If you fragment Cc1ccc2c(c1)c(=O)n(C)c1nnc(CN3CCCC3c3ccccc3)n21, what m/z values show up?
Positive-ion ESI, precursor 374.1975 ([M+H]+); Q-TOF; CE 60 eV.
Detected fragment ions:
M/Z	height	Ion
160.1129	17	C11H14N+
143.0864	7	C11H11+
131.0863	100	C10H11+
130.0694	3
129.0707	12	C10H9+
128.0628	4	C10H8+
116.0628	11	C9H8+
115.0552	5	C9H7+
107.0613	4
103.0549	2	C8H7+
91.0550	79	C7H7+
